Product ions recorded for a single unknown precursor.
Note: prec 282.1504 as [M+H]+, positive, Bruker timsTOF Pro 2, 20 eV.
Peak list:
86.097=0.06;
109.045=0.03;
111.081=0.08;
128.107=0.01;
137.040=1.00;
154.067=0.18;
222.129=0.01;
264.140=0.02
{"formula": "C15H20FNO3", "smiles": "c1(C(=O)NC(CC)(CC)CC(=O)O)ccc(F)cc1C"}
